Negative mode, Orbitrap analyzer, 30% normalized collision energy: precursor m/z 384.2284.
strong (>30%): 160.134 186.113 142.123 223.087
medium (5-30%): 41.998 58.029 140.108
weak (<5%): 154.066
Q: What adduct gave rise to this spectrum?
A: [M-H]-
Q: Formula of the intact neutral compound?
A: C22H31N3O3
Q: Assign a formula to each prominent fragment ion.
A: 223.087 C14H11N2O-; 186.113 C9H16NO3-; 160.134 C8H18NO2-; 154.066 C11H8N-; 142.123 C8H16NO-; 140.108 C8H14NO-; 58.029 C2H4NO-; 41.998 CNO-
Q: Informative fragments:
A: 41.998 = cyanate
Q: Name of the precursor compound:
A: 3-(1,4-dihydroxy-5,5-dimethylhexan-2-yl)-1-{1-[4-(pyridin-4-yl)phenyl]ethyl}urea
Q: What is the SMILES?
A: CC(NC(=O)NC(CO)CC(O)C(C)(C)C)c1ccc(-c2ccncc2)cc1
